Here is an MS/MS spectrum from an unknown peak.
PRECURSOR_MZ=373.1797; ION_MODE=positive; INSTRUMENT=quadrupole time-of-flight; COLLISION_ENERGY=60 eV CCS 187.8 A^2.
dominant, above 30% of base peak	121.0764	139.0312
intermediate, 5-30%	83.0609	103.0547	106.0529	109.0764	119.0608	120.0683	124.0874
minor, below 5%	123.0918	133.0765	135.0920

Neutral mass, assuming [M+H]+: 373.1797 - 1.0073 = 372.1724 Da.
At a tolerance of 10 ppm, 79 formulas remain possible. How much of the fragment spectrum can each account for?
C15H22F2N6O3 +0.7 ppm, 100%
C20H25ClN4O +2.0 ppm, 100%
C18H24N6OS -2.2 ppm, 100%
Equally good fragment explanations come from C20H25ClN4O and C15H22F2N6O3. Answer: C20H25ClN4O, with +2.0 ppm error and RDBE 10.
Breaking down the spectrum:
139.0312 C8H8Cl+, loss of C12H18N4O
124.0874 C6H10N3+, loss of C14H16ClNO
121.0764 C7H9N2+, loss of C13H17ClN2O
109.0764 C6H9N2+, loss of C14H17ClN2O
103.0547 C8H7+, loss of C12H19ClN4O
Cleavage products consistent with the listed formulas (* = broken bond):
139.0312 *CCc1ccc(Cl)cc1
109.0764 *CC(*)c1nccn1C
103.0547 *CCc1ccc(*)cc1
Matched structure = N-[(3S,4R)-1-[2-(4-chlorophenyl)ethyl]-4-(1-methyl-1H-imidazol-2-yl)pyrrolidin-3-yl]cyclopropanecarboxamide, C20H25ClN4O, Cn1ccnc1C1CN(CCc2ccc(Cl)cc2)CC1NC(=O)C1CC1
